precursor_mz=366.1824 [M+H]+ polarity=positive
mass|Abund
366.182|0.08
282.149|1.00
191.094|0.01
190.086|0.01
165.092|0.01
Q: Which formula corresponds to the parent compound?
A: C21H23N3O3
Q: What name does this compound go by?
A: 6,7-dimethoxy-2-[(5-methyl-1,3,4-oxadiazol-2-yl)methyl]-1-phenyl-1,2,3,4-tetrahydroisoquinoline
Q: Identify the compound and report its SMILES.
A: C1(c2ccccc2)c2cc(OC)c(OC)cc2CCN1Cc1nnc(C)o1
Q: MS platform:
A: Bruker timsTOF Pro 2
Q: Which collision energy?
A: 20 eV
Q: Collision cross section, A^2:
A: 191.2
